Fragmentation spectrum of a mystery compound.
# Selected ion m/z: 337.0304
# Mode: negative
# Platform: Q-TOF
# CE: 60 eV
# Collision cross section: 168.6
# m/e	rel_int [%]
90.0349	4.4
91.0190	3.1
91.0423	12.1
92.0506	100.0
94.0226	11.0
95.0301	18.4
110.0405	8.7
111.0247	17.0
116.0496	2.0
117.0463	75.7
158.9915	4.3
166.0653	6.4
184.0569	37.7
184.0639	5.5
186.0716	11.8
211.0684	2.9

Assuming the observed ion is [M-H]-, M is 337.0304 + 1.0073 = 338.0377 Da.
124 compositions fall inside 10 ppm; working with C14H11FN2O5S (+1.2 ppm; RDBE 10).
What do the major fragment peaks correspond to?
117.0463 C7H5N2-, loss of C7H5FO5S
111.0247 C6H4FO-, loss of C8H6N2O4S
95.0301 C6H4F-, loss of C8H6N2O5S
92.0506 C6H6N-, loss of C8H4FNO5S
91.0423 C6H5N-, loss of C8H5FNO5S
Each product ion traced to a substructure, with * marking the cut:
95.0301 *c1ccc(*)c(F)c1
92.0506 *Nc1ccccc1*
91.0423 *Nc1ccccc1*
Hence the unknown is NC(=O)c1ccccc1NS(=O)(=O)c1ccc(C(=O)O)c(F)c1, corresponding to C14H11FN2O5S.
